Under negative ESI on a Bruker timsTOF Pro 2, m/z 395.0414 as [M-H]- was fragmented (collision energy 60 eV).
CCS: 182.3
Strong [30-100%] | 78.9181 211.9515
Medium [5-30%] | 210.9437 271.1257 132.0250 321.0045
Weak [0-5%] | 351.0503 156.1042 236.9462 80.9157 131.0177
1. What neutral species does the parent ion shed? CO2 (carbon dioxide) to 351.0503; C3H6O2 (C3H6O2 (methyl acetate or propionic acid)) to 321.0045
2. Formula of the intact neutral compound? C17H18BrFN2O3
3. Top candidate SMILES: O=C(O)CCC1CCCN(C(=O)c2cc3c(F)cc(Br)cc3[nH]2)C1
4. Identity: 3-[1-(6-bromo-4-fluoro-1H-indole-2-carbonyl)piperidin-3-yl]propanoic acid
